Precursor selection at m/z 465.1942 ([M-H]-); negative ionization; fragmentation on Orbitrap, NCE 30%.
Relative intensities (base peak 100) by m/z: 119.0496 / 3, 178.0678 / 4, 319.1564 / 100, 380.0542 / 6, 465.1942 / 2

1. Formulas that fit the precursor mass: C16H33ClF2N4O7 (+1.9 ppm), C28H26N4O3 (+2.1 ppm), C14H29F3N6O8 (+3.4 ppm); 112 CHNOPSFCl formulas within 5 ppm
2. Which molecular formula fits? C28H26N4O3
3. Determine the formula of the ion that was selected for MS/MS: C28H25N4O3-
4. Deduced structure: O=C(Nc1cccc(C(=O)N2CCC(c3c[nH]c4ncccc34)CC2)c1)C1Cc2ccccc2O1
